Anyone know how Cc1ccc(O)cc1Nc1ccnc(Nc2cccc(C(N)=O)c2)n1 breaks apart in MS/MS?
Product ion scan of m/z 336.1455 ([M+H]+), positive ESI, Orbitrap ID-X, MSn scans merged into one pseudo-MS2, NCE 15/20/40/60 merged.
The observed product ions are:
319.1193;999 (C18H15N4O2+), 336.1462;545 (C18H18N5O2+), 250.0977;272, 121.0759;223, 199.0504;179, 170.0714;177 (C10H8N3+), 171.0554;157 (C10H7N2O+), 143.0604;156, 70.0287;143, 173.0711;134, 92.0494;121 (C6H6N+), 79.0541;119 (C6H7+), 222.1030;102, 106.0650;95 (C7H8N+), 235.0745;93, 95.0491;87 (C6H7O+)
